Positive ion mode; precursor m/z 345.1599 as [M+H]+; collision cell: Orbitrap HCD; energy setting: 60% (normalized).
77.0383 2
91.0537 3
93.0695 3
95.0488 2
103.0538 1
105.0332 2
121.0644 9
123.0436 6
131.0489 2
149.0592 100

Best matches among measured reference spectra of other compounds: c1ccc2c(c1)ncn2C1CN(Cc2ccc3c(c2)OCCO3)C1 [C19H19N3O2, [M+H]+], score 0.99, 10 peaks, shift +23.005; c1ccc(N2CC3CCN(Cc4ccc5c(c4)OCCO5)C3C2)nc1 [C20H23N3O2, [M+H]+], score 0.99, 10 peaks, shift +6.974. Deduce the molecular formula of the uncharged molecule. C19H21FN2O3. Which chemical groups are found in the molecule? tertiary amine, benzene ring, pyridine, pyrrolidine, aryl fluoride. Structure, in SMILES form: Fc1ccc(OCC2CCN(Cc3ccc4c(c3)OCCO4)C2)nc1.
